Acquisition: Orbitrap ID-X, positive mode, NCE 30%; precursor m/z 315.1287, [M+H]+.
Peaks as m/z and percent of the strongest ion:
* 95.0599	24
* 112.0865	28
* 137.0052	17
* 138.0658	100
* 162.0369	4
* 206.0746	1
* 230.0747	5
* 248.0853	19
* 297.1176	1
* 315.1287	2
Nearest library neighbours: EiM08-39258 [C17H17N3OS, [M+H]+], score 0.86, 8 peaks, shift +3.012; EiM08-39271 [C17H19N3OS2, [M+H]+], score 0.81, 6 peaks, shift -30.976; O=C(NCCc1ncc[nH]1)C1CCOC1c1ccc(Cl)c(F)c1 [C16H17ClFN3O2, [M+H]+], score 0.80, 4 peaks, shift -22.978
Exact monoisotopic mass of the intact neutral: 314.1201
Best-fit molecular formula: C16H18N4OS
Can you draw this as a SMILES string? O=C(CC(c1ccsc1)n1cccc1)NCCc1cnc[nH]1
